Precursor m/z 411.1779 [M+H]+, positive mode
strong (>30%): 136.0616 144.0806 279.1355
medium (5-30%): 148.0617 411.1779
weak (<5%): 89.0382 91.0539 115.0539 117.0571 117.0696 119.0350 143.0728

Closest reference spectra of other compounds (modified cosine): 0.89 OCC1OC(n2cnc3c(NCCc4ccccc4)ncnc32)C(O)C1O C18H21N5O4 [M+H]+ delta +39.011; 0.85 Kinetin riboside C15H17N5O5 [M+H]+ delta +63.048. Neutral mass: 410.1703. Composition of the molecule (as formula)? C20H22N6O4. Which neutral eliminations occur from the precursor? C5H8O4 (an anhydropentose) to 279.1355. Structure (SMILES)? OCC1OC(n2cnc3c(NCCc4c[nH]c5ccccc45)ncnc32)C(O)C1O. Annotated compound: A2AR-agonist-1. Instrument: Orbitrap ID-X, MSn scans merged into one pseudo-MS2. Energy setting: merged NCE 20/30/40/60.
